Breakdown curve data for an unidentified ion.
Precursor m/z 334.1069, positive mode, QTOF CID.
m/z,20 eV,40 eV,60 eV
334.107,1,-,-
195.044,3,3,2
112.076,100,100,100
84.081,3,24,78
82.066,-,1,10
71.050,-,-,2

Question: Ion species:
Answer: [M+H]+
Question: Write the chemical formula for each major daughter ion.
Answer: 112.076 C6H10NO+, 84.081 C5H10N+, 82.066 C5H8N+
Question: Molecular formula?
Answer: C15H16ClN5O2
Question: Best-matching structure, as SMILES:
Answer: CN1C(=O)CCCC1C(=O)Nc1nc(-c2ccc(Cl)cc2)n[nH]1
